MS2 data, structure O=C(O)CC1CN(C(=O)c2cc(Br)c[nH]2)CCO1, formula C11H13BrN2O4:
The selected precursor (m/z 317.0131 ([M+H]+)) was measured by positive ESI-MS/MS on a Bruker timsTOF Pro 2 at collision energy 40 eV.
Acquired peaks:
DOMINANT, over 30% | 86.061 [C4H8NO+], 128.071 [C6H10NO2+], 143.945 [C4H3BrN+], 146.081 [C6H12NO3+], 171.940 [C5H3BrNO+]
INTERMEDIATE, 5 to 30% | 85.029 [C4H5O2+], 110.061 [C6H8NO+]
CCS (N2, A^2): 158.5
